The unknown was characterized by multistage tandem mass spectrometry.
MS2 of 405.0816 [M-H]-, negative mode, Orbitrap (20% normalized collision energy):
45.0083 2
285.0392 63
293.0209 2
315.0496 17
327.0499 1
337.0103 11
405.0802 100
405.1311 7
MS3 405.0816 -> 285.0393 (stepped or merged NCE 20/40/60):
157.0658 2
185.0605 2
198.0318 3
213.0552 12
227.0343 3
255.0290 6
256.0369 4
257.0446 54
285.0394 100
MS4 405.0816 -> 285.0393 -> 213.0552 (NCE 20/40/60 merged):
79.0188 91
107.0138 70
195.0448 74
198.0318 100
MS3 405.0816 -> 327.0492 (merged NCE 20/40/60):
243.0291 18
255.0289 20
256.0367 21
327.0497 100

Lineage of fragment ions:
C19H17O10- -(C4H8O4)-> C15H9O6- -(C2O3)-> C13H9O3-
C19H17O10- -(C2H6O3)-> C17H11O7-
Anyone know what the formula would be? C19H18O10. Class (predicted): 1-benzopyrans. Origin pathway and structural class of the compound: Shikimates and Phenylpropanoids / Xanthones / Plant xanthones. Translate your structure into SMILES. O=c1c2cc(O)ccc2oc2c(C3OC(CO)C(O)C(O)C3O)c(O)cc(O)c12. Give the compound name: Lancerin.
